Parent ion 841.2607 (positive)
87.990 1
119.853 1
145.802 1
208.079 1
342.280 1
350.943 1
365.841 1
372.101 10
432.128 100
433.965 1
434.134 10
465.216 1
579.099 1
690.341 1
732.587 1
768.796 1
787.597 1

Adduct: [2M+Na]+
Neutral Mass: 409.1365
Formula: C19H28BrN3O2
Instrument: Bruker timsTOF Pro 2
Collision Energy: 20/40/60 eV combined
Ccs: 269.3
